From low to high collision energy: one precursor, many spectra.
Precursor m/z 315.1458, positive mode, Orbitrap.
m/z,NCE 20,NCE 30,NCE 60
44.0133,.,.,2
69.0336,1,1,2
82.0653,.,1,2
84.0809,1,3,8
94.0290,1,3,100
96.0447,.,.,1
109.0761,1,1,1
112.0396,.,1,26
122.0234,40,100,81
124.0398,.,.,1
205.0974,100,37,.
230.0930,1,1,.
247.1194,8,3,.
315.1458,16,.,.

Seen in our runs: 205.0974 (C11H13N2O2+) tops the low-energy scan, 94.0290 (C5H4NO+) tops the high-energy scan.
1. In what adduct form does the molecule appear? [M+H]+
2. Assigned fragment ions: 205.0974 C11H13N2O2+, 122.0234 C6H4NO2+, 94.0290 C5H4NO+
3. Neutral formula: C16H18N4O3
4. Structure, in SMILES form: c1(C(=O)N2CCCCC2c2noc(C3CC3)n2)cncc(O)c1
